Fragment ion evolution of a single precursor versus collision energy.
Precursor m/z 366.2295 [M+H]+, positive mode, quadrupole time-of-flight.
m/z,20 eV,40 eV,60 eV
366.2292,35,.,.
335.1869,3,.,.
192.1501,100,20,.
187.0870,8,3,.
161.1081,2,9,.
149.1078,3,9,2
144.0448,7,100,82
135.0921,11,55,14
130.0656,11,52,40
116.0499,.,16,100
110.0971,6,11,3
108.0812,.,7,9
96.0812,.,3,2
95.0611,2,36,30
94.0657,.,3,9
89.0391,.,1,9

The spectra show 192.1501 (C11H18N3+) as the strongest signal at low energy, with 116.0499 (C8H6N+) taking its place at high energy.
Formula	C21H27N5O
Smiles	CN(CC1CCCN(C)C1c1cnn(C)c1)C(=O)c1cccc2cc[nH]c12
